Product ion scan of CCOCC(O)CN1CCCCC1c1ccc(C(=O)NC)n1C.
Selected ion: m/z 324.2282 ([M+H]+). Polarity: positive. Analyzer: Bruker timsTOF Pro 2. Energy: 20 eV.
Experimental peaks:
324.229 (100), 205.134 (97), 148.113 (50), 293.186 (48), 192.102 (47), 247.144 (9), 174.091 (7), 267.206 (6), 85.064 (6), 203.119 (5), 134.097 (4), 203.154 (3), 249.194 (3), 87.082 (2), 176.107 (2), 229.132 (2)
